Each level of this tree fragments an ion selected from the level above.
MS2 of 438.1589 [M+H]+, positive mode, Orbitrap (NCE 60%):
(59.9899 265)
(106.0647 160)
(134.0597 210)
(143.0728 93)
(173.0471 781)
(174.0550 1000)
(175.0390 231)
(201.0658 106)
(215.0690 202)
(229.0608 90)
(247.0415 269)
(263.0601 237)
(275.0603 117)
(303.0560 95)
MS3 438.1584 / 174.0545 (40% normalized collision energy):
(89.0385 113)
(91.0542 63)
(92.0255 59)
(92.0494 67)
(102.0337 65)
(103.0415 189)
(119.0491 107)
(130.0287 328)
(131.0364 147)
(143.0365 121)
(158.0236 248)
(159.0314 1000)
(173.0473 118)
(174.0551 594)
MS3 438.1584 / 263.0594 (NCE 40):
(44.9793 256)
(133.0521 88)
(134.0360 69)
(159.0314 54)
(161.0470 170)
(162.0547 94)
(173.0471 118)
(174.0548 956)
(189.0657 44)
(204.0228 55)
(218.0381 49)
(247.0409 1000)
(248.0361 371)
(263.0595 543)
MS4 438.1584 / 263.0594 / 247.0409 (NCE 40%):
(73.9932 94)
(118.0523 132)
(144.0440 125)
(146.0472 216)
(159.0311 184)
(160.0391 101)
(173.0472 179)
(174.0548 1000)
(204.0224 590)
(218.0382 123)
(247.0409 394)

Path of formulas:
C22H24N5O3S+, minus C11H13NO gives C11H11N4O2S+, minus H2N gives C11H9N3O2S+
Formula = C22H23N5O3S
Smiles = COc1cccc2cc(-c3nnc(SCC(=O)Nc4ccccc4C(C)C)n3N)oc12
